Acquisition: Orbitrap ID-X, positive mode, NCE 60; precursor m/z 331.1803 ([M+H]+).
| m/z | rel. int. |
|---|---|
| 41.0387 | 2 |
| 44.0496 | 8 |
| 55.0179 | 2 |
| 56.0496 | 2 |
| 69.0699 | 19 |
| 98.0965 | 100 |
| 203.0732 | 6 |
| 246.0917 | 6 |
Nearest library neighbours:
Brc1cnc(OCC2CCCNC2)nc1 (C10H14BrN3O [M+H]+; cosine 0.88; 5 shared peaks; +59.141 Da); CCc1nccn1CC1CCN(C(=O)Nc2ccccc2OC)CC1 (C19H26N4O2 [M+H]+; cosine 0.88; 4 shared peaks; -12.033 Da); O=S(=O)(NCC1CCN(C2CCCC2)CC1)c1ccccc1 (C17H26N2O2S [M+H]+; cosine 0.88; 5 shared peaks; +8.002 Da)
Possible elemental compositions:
C22H22N2O (-0.6 ppm), C16H27ClF4 (-2.2 ppm), C11H25ClF2N6O (-4.9 ppm); 18 CHNOPSFCl formulas within 5 ppm
So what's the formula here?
C22H22N2O
Give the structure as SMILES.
CC1CCCN1CCc1cc2cc(-c3ccc(C#N)cc3)ccc2o1
